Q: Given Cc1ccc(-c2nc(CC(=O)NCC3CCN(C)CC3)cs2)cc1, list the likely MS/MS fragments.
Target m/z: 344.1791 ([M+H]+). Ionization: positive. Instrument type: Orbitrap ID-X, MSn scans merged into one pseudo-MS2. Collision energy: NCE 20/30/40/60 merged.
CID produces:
216.048 100 C12H10NOS+
112.112 89 C7H14N+
70.995 57
344.179 47 C19H26N3OS+
188.053 42 C11H10NS+
118.065 29
44.979 24
129.138 15 C7H17N2+
91.054 10 C7H7+
82.065 8 C5H8N+
65.038 7 C5H5+
83.073 5 C5H9N+
42.034 4 C2H4N+
58.065 4 C3H8N+
69.070 3 C5H9+
161.042 3
